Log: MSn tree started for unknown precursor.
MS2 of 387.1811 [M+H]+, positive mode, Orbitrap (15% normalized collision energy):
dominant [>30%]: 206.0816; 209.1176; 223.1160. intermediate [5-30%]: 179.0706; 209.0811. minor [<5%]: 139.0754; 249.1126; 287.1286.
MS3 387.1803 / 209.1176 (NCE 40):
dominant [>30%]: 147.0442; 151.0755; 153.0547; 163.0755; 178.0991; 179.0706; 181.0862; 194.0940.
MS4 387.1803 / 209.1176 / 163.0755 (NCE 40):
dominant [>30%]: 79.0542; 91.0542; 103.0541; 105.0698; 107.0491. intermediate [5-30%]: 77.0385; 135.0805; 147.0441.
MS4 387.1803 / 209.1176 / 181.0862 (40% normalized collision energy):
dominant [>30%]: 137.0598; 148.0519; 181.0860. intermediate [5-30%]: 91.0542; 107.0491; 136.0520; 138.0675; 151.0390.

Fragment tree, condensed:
C22H27O6+, minus C10H10O3 gives C12H17O3+, minus C2H6O gives C10H11O2+
C22H27O6+, minus C10H10O3 gives C12H17O3+, minus C2H4 gives C10H13O3+
{"formula": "C22H26O6", "smiles": "COc1cc(C=CC=O)ccc1OC(C)Cc1cc(OC)c(OC)c(OC)c1"}
